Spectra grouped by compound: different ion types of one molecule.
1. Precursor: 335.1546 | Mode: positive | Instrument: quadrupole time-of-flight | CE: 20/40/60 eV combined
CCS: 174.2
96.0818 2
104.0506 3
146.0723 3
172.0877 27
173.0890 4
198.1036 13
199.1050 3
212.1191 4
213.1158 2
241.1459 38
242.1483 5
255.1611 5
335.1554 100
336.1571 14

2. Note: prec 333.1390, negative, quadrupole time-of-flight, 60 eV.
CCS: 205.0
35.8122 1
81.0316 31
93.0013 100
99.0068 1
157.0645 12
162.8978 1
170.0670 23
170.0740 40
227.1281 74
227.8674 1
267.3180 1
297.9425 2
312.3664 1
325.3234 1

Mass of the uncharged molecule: 334.1473 from 335.1546 as [M+H]+, 334.1463 from 333.1390 as [M-H]-.
Elemental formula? C16H22N4O2S
Top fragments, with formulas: from the [M-H]- precursor, 227.1281 C13H15N4-, 170.0740 C10H8N3-, 93.0013 C2H5O2S-
Canonical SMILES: CS(=O)(=O)CCN1CCCC(c2n[nH]c(-c3ccccc3)n2)C1
